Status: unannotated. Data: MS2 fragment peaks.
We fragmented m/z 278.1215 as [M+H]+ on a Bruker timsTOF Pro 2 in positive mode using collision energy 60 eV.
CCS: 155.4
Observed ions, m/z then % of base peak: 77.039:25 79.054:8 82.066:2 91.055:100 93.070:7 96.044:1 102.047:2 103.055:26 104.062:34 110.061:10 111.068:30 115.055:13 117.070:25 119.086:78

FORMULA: C15H19NO2S
SMILES: Cc1ccc(C)c(CS(=O)Cc2nc(C)c(C)o2)c1
